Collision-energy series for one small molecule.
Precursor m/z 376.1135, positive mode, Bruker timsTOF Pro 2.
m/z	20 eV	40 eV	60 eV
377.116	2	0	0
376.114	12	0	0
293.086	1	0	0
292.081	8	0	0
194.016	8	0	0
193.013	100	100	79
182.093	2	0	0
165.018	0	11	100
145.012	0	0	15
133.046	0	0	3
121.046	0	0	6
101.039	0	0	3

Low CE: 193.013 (C10H6FOS+) most intense. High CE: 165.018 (C9H6FS+) most intense.
adduct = [M+H]+
fragments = 193.013 C10H6FOS+; 165.018 C9H6FS+
formula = C18H18FN3O3S
smiles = COC1CC(c2nnc(C)o2)N(C(=O)c2sc3ccc(F)cc3c2C)C1
